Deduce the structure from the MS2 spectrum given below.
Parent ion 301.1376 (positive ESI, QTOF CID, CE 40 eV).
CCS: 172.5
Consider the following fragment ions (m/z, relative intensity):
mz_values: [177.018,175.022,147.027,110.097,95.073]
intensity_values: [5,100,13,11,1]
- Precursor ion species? [M+H]+
- Monoisotopic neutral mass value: 300.1296
- What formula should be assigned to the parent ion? C17H21N2OS+
- What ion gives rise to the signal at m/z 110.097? C7H12N+
- Going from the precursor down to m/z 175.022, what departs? C7H14N2
- Give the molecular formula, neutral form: C17H20N2OS
- Total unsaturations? 9
- Give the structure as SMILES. Cc1c(C(=O)NC2CCN(C3CC3)C2)sc2ccccc12
- Known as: N-(1-cyclopropylpyrrolidin-3-yl)-3-methyl-1-benzothiophene-2-carboxamide
